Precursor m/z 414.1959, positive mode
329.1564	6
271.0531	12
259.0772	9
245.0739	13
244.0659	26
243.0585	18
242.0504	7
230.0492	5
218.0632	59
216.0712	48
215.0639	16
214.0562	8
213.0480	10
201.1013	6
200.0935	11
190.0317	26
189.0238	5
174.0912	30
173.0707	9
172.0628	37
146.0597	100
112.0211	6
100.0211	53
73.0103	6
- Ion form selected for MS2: [M+H]+
- Empirical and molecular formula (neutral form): C21H27N5O2S
- What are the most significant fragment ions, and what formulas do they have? 230.0492 C10H8N5S+; 173.0707 C10H9N2O+; 100.0211 C4H6NS+
- Suggested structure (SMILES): CCOc1ccc(-n2nnc(-c3nc(C)c(C(=O)NCCC(C)C)s3)c2C)cc1
- Instrument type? Orbitrap ID-X
- CE: NCE 60
